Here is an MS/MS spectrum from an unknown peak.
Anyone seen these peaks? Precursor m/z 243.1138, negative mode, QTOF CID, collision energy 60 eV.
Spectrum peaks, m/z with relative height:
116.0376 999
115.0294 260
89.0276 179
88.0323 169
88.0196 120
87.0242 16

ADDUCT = [M-H]-
NEUTRAL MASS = 244.1212
PRECURSOR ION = C14H15N2O2-
FRAGMENTS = 116.0376 C7H4N2-, 115.0294 C7H3N2-
FORMULA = C14H16N2O2
RDBE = 8
GROUPS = ester; benzene ring; pyrazole
SMILES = O=C(OCC1CCCC1)c1cccc2[nH]ncc12
